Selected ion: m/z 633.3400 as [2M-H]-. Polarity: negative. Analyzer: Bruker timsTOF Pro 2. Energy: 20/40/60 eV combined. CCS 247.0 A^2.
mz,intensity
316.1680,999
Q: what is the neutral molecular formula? C17H23N3O3.
